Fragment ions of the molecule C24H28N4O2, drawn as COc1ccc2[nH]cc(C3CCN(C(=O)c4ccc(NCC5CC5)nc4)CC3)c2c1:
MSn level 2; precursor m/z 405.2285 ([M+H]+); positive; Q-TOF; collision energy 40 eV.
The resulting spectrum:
93.045:3[C5H5N2+] 121.040:100[C6H5N2O+] 133.040:8[C7H5N2O+] 148.100:7[C9H12N2+] 175.087:66[C10H11N2O+] 177.102:11[C10H13N2O+] 229.098:3[C13H13N2O2+] 405.228:9[C24H29N4O2+]
Ion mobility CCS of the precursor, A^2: 204.9
